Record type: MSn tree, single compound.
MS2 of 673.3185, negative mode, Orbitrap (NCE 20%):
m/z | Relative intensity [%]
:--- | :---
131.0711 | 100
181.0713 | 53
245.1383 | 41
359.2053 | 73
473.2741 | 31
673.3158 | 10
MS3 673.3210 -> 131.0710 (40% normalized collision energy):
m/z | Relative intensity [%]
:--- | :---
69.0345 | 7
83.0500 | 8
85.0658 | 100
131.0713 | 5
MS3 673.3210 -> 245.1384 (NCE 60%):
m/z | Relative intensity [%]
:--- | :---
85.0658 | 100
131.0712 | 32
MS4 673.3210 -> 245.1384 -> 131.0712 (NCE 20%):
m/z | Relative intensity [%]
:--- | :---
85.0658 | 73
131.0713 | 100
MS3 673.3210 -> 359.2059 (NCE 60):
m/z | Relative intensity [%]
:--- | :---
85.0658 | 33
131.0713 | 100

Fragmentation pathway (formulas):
C30H54ClO14- -(C24H43ClO11)-> C6H11O3-
C30H54ClO14- -(C18H33ClO9)-> C12H21O5- -(C6H10O2)-> C6H11O3-
C30H54ClO14- -(C12H23ClO7)-> C18H31O7-
1. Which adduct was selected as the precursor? [M+Cl]-
2. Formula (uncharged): C30H54O14
3. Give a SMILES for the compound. C(OC(=O)C(OC(=O)C(O)C(C)CC)C(C)CC)(C(=O)OC(C(=O)OCC(O)C(O)C(O)C(O)CO)C(C)CC)C(C)CC
